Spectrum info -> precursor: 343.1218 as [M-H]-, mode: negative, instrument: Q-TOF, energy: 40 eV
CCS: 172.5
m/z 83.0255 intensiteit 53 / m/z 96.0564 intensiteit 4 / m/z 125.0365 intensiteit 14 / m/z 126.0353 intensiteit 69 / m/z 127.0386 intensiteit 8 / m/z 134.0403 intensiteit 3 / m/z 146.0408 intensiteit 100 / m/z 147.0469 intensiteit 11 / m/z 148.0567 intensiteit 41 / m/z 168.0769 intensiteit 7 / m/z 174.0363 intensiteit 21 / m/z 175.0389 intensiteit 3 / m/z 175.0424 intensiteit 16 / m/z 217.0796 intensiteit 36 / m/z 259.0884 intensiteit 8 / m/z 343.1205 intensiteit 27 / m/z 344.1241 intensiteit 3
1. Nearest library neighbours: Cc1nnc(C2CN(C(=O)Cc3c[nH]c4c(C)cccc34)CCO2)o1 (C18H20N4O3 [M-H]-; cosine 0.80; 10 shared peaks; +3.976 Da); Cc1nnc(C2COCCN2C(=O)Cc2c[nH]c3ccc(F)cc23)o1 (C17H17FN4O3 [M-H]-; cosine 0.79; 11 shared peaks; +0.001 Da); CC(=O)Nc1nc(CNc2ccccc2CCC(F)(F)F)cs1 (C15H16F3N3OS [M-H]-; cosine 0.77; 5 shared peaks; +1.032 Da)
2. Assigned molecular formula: C17H17FN4O3
3. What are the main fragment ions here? 217.0796 C12H10FN2O-, 148.0567 C9H7FN-, 146.0408 C9H5FN-, 126.0353 C9H4N-, 83.0255 C3H3N2O-
4. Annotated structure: Cc1nnc(C2CN(C(=O)Cc3c[nH]c4ccc(F)cc34)CCO2)o1
5. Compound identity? 2-(5-fluoro-1H-indol-3-yl)-1-[2-(5-methyl-1,3,4-oxadiazol-2-yl)morpholin-4-yl]ethan-1-one
